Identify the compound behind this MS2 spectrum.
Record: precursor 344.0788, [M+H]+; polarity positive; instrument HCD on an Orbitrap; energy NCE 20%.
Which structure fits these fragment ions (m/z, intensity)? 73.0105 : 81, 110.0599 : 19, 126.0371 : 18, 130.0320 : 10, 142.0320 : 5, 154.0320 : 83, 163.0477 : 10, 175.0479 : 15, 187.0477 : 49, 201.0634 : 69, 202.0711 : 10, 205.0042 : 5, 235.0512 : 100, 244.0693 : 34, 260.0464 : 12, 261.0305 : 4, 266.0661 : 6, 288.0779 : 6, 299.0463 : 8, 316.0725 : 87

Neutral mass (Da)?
343.0715
Give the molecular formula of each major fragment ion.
244.0693 C10H9F3N3O+, 201.0634 C9H8F3N2+, 187.0477 C8H6F3N2+
Composition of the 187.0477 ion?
C8H6F3N2+
Formula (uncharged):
C13H12F3N5OS
Anyone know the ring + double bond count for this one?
9
Detected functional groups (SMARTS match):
amide, aniline nitrogen, pyridine, trifluoromethyl
Can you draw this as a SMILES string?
Cc1nnsc1C(=O)NC1CN(c2cc(C(F)(F)F)ccn2)C1
